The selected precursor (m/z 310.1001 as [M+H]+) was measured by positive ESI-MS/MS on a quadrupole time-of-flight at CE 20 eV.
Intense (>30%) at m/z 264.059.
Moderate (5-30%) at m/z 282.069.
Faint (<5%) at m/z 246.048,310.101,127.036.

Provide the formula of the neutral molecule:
C14H13F2N3O3
What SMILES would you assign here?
CCOC(=O)c1cc(NC(=O)Cc2ccc(F)c(F)c2)[nH]n1
Name:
ethyl 5-[2-(3,4-difluorophenyl)acetamido]-1H-pyrazole-3-carboxylate
